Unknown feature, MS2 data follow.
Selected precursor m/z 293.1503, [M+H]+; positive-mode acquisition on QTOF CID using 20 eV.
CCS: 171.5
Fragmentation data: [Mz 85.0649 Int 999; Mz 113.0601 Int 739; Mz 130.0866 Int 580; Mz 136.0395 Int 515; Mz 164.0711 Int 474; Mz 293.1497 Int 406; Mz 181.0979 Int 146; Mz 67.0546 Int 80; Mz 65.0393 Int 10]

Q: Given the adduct [M+H]+, what is the neutral mass? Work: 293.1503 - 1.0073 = 292.1430 Da.
Only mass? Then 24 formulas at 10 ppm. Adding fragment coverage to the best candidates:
C15H20N2O4 +2.5 ppm, 100%
C9H21N6O3P +6.0 ppm, 72%
C8H17FN8O3 +7.7 ppm, 85%
Result: C15H20N2O4 explains the most MS/MS signal at +2.5 ppm, RDBE 7.
Fragment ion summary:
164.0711 C9H10NO2+, loss of C6H11NO2
136.0395 C7H6NO2+, loss of C8H15NO2
130.0866 C6H12NO2+, loss of C9H9NO2
113.0601 C6H9O2+, loss of C9H12N2O2
85.0649 C5H9O+, loss of C10H12N2O3
Interpreted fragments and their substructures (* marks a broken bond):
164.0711 *C(CC)c1cccc([N+](=O)[O-])c1
136.0395 *C(*)c1cccc([N+](=O)[O-])c1
130.0866 *NC(=O)C1CCOCC1
113.0601 *C(=O)C1CCOCC1
Here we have N-[1-(3-nitrophenyl)propyl]oxane-4-carboxamide, C15H20N2O4, whose SMILES is CCC(NC(=O)C1CCOCC1)c1cccc([N+](=O)[O-])c1.
